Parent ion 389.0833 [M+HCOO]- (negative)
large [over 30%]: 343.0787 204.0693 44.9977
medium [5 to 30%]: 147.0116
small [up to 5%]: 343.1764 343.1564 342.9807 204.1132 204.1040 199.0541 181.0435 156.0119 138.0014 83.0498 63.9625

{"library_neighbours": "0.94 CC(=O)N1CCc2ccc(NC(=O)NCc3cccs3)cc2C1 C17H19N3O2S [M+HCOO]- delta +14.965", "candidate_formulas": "C22H13FO3 (+0.7 ppm), C16H19Cl2FN2O (-2.2 ppm), C14H20N2O4S2 (-3.9 ppm); 47 CHNOPSFCl formulas within 5 ppm", "formula": "C14H20N2O4S2", "fragments": "343.0787 C14H19N2O4S2-, 204.0693 C8H14NO3S-, 147.0116 C5H7O3S-", "neutral_losses": "CH2O2 (formic acid from the adduct) to 343.0787", "groups": "sulfone, urea, morpholine, thiophene", "smiles": "O=C(NCc1cccs1)N1CCOC2(CCS(=O)(=O)CC2)C1", "instrument": "Orbitrap ID-X", "collision_energy": "NCE 20"}
